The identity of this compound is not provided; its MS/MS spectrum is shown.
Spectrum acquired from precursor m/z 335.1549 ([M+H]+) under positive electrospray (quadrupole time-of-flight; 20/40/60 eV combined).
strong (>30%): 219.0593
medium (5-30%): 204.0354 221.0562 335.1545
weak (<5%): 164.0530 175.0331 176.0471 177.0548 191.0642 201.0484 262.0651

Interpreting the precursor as [M+H]+ gives M = 335.1549 - 1.0073, i.e. 334.1476 Da.
formula_candidates=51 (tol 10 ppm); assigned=C16H22N4O2S; error=+3.8 ppm; rdbe=8
Subformula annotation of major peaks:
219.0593 C11H11N2OS+, loss of C5H12N2O
204.0354 C10H8N2OS+, loss of C6H15N2O
191.0642 C10H11N2S+, loss of C6H12N2O2
Putative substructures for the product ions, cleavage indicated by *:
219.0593 *C(=O)C(C)Sc1nc(C)cc(C)c1C#N
191.0642 *C(C)Sc1nc(C)cc(C)c1C#N
The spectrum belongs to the C16H22N4O2S compound Cc1cc(C)c(C#N)c(SC(C)C(=O)NC(=O)NCC(C)C)n1.
